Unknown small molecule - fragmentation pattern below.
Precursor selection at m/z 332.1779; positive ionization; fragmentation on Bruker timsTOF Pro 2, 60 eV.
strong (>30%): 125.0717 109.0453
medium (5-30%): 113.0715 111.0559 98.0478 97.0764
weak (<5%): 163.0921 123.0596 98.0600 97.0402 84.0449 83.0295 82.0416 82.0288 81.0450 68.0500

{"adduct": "[M+H]+", "formula": "C18H22FN3O2", "smiles": "c1c(F)cccc1C1(C(=O)NCc2cn(C)nc2OC)CCCC1", "name": "1-(3-fluorophenyl)-N-[(3-methoxy-1-methyl-1H-pyrazol-4-yl)methyl]cyclopentane-1-carboxamide"}
